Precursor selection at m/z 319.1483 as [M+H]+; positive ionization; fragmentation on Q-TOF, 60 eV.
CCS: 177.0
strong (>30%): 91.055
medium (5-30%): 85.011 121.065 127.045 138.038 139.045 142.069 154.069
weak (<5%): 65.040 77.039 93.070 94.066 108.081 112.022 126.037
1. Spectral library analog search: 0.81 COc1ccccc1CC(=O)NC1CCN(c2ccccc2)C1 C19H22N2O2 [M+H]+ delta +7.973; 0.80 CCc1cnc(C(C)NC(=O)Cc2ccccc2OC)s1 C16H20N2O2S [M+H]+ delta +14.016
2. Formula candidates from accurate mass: C12H17F3N6O (-1.8 ppm), C8H24FN6O2PS (+2.2 ppm), C17H22N2O2S (+2.6 ppm); 46 CHNOPSFCl formulas within 10 ppm
3. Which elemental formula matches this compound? C17H22N2O2S
4. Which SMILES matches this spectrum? c1(OC)ccccc1CC(=O)NCCc1csc(C(C)C)n1
